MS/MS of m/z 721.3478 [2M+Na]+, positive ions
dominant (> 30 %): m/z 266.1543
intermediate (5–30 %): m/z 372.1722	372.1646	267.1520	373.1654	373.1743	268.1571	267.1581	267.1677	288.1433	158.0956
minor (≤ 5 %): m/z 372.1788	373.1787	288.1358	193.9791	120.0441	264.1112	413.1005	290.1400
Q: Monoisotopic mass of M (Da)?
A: 349.1790
Q: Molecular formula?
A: C21H23N3O2
Q: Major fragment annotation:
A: 288.1358 C18H19NNaO+, 266.1543 C18H20NO+, 264.1112 C14H15N3NaO+, 158.0956 C11H12N+
Q: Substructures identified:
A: tertiary amine; benzene ring
Q: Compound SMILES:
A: Cc1ccc(OCCN2Cc3ccccc3CC2c2nnc(C)o2)cc1
Q: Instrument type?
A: Bruker timsTOF Pro 2
Q: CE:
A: 60 eV
Q: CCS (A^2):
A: 256.7
